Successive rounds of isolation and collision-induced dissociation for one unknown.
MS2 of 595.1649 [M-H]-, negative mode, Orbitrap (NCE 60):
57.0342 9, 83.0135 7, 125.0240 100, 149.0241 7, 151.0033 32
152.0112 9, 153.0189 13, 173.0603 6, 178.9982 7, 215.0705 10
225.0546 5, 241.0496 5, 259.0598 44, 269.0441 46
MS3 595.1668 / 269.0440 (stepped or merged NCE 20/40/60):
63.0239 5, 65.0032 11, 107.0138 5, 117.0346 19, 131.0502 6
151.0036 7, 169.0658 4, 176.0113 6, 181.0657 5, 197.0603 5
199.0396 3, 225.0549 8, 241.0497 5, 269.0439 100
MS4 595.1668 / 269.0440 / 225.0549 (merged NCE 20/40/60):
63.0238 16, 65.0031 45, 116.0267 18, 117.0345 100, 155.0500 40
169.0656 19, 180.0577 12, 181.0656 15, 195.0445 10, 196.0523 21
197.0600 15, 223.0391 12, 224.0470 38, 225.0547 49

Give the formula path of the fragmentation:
C27H31O15-, minus C12H22O10 gives C15H9O5-, minus CO2 gives C14H9O3-
Formula: C27H32O15
Class: Phenylpropanoids and polyketides > Flavonoids > Flavonoid glycosides
Smiles: CC1OC(OCC2OC(Oc3cc(O)cc4c3C(=O)C(O)(Cc3ccc(O)cc3)O4)C(O)C(O)C2O)C(O)C(O)C1O
